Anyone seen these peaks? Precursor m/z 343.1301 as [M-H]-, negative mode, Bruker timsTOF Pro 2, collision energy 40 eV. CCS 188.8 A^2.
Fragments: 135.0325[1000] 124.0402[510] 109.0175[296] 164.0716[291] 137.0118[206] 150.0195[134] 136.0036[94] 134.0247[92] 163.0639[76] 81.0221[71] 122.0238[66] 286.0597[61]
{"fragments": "164.0716 C9H10NO2-, 137.0118 C6H3NO3-, 135.0325 C7H5NO2-, 124.0402 C6H6NO2-, 109.0175 C5H3NO2-", "formula": "C18H20N2O5", "smiles": "CCOc1ccc2c(c1)C(NC(=O)c1c[nH]c(=O)cc1OC)CCO2"}
